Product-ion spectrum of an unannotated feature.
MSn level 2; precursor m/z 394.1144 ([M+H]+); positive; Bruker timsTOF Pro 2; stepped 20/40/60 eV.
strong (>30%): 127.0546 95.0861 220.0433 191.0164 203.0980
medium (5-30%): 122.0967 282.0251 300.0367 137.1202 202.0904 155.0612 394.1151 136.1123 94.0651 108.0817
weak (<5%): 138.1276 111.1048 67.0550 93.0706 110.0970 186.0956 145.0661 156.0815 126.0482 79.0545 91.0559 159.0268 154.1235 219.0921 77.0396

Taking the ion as [M+H]+, the neutral mass is 394.1144 - 1.0073 = 393.1071 Da.
Accurate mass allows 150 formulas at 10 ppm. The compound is C19H23NO4S2 (+0.7 ppm, 9 rings plus double bonds).
Product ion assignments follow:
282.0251 C12H12NO3S2+, loss of C7H12O
220.0433 C11H10NO2S+, loss of C8H14O2S
203.0980 C9H17NO2S+, loss of C10H7O2S
191.0164 C10H7O2S+, loss of C9H17NO2S
127.0546 C10H7+, loss of C9H17NO4S2
122.0967 C8H12N+, loss of C11H12O4S2
95.0861 C7H11+, loss of C12H13NO4S2
The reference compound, O=S(=O)(c1ccc2ccccc2c1)N1CCS(=O)(=O)C2(CCCCC2)C1, has the formula C19H23NO4S2.
